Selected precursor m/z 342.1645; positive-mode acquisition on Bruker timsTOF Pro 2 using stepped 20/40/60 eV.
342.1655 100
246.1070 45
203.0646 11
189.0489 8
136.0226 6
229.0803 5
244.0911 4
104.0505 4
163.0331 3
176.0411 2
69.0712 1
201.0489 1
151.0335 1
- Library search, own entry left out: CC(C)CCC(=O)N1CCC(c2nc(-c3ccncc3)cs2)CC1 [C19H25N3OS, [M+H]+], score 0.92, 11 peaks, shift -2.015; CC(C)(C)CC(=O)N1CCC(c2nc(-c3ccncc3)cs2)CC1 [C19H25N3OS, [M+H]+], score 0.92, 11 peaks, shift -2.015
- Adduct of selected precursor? [M+H]+
- neutral_monoisotopic_mass: 341.1562
- Molecular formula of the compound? C19H23N3OS
- Formula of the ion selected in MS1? C19H24N3OS+
- Functional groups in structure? amide; pyridine; piperidine; thiazole
- Resolved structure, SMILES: O=C(C1CCCC1)N1CCC(c2nc(-c3ccncc3)cs2)CC1
